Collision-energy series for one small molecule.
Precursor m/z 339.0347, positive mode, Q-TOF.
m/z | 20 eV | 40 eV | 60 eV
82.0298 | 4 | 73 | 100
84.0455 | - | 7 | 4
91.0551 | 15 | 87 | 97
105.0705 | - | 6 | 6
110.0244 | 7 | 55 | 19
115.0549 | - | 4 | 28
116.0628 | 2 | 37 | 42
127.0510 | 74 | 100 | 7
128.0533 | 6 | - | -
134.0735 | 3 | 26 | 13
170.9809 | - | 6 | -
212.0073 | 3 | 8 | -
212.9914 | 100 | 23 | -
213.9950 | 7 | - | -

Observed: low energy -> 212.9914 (C9H10BrO+) base peak; high energy -> 82.0298 (C4H4NO+) base peak.
- In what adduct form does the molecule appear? [M+H]+
- What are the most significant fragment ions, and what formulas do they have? 212.9914 C9H10BrO+, 134.0735 C9H10O+, 127.0510 C5H7N2O2+, 116.0628 C9H8+, 115.0549 C9H7+, 110.0244 C5H4NO2+, 82.0298 C4H4NO+
- what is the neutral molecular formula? C14H15BrN2O3
- Assigned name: N-[2-(3-bromophenyl)-1-hydroxypropan-2-yl]-3-methyl-1,2-oxazole-4-carboxamide
- In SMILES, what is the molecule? Cc1nocc1C(=O)NC(C)(CO)c1cccc(Br)c1
